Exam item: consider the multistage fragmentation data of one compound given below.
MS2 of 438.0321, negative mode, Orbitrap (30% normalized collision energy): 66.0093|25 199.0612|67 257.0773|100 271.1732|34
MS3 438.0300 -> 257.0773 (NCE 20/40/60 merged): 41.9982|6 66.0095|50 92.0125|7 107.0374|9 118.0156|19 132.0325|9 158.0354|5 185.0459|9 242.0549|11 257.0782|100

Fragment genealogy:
C18H13BrN7O2- -(C7H4BrN)-> C11H9N6O2-
{"adduct": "[M-H]-", "formula": "C18H14BrN7O2", "smiles": "COc1ccccc1Nc1nc2nonc2nc1NN=Cc1ccc(Br)cc1"}
